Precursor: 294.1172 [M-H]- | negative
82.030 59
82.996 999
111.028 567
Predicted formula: C15H21NO3S
Elucidated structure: CCc1ccsc1C(=O)N1CCCC(CCC(=O)O)C1
Instrument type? Bruker timsTOF Pro 2
Energy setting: 60 eV
CCS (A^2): 171.9
